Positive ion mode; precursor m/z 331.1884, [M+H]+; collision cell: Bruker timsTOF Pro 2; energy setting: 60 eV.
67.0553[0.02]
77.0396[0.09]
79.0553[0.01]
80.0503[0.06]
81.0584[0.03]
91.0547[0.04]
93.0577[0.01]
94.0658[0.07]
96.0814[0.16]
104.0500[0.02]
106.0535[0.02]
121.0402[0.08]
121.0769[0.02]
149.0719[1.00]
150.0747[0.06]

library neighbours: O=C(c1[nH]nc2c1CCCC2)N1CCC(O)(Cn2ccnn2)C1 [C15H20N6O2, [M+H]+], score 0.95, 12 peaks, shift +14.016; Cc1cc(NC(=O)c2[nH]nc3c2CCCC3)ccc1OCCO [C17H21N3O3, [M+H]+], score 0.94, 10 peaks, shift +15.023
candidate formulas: C8H24ClFN10O (+1.2 ppm), C18H25F3O2 (+1.4 ppm), C16H22N6O2 (+2.1 ppm), C13H26N6O2S (-8.1 ppm), C10H27ClN6O4 (+8.8 ppm); 37 CHNOPSFCl formulas within 10 ppm
formula: C16H22N6O2
groups: amide, alcohol, piperidine, pyrazole
smiles: O=C(c1[nH]nc2c1CCCC2)N1CCCC(O)(Cn2ccnn2)C1
name: 1-(4,5,6,7-tetrahydro-2H-indazole-3-carbonyl)-3-[(1H-1,2,3-triazol-1-yl)methyl]piperidin-3-ol
